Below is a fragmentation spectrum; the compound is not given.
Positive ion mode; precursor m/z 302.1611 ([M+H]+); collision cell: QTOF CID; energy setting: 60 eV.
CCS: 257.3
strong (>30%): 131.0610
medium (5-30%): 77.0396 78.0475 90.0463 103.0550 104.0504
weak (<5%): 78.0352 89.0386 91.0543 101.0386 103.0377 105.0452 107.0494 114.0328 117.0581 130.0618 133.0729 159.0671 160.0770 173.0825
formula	C15H19N5O2
smiles	C1N(C(=O)Cc2ccc(-n3cnnn3)cc2)CCOC1(C)C
